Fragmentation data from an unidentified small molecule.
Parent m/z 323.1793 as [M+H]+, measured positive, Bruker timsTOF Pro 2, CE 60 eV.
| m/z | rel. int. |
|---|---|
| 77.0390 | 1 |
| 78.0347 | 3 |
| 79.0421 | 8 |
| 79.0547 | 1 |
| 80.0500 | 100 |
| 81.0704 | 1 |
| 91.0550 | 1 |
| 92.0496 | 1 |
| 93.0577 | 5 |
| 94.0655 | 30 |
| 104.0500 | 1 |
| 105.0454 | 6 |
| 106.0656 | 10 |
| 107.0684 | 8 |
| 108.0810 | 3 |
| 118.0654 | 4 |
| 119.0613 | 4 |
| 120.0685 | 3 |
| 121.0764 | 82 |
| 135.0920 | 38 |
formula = C17H26N2O2S
smiles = CC(c1ccncc1)N(C)S(=O)(=O)CC1CC2CCCCC21
